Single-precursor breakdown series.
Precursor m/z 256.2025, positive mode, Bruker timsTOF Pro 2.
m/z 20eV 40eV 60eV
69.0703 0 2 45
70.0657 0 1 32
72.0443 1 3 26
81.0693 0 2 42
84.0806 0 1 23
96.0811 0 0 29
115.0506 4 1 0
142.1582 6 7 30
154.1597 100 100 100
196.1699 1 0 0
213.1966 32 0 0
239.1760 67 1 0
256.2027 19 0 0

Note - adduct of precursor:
[M+H]+
Fragmentation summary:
239.1760 C13H23N2O2+, 213.1966 C12H25N2O+, 154.1597 C10H20N+, 142.1582 C9H20N+, 96.0811 C6H10N+, 84.0806 C5H10N+, 81.0693 C6H9+, 72.0443 C3H6NO+
Q: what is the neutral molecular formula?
C13H25N3O2
Structure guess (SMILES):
CCCC1CCCN(CCC(=O)NC(N)=O)CC1
Chemical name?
[3-(4-propylazepan-1-yl)propanoyl]urea
